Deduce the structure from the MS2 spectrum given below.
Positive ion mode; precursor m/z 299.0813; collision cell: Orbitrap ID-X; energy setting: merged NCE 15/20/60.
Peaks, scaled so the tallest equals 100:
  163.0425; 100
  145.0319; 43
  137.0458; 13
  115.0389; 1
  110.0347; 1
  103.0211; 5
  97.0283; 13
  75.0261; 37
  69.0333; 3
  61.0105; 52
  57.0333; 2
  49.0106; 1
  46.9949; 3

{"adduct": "[M+H]+", "neutral_mass": "298.0736", "precursor_ion": "C11H15N4O4S+", "fragments": "163.0425 C6H11O3S+, 145.0319 C6H9O2S+, 137.0458 C5H5N4O+, 103.0211 C4H7OS+, 97.0283 C5H5O2+, 75.0261 C3H7S+, 61.0105 C2H5S+", "formula": "C11H14N4O4S", "rdbe": "7", "smiles": "CSCC1OC(n2cnc3c(=O)nc[nH]c32)C(O)C1O", "name": "5'-Methylthioinosine"}
